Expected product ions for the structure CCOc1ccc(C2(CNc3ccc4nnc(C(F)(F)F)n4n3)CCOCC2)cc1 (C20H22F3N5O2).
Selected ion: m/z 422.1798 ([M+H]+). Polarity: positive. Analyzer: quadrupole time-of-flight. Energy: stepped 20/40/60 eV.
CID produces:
[422.182, 100] C20H23F3N5O2+, [216.050, 2] C7H5F3N5+, [204.050, 49] C6H5F3N5+, [189.039, 9] C6H4F3N4+, [184.044, 8], [173.097, 2] C12H13O+, [169.033, 3] C6H3F2N4+, [145.065, 3] C10H9O+, [135.081, 2] C9H11O+, [107.049, 7] C7H7O+
CCS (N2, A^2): 197.7
